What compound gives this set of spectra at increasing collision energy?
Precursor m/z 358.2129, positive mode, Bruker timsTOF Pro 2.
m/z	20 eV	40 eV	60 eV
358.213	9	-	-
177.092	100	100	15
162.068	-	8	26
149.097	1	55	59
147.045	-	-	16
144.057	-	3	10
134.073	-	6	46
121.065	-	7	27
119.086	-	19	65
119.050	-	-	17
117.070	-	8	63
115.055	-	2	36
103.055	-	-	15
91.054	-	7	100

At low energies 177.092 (C11H13O2+) dominates the spectrum; 91.054 (C7H7+) does so at high energies.
Adduct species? [M+H]+. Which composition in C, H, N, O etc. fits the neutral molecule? C20H27N3O3. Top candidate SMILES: COc1cc(CNC2CCCOC2c2cnn(C)c2)c2c(c1)CC(C)O2.
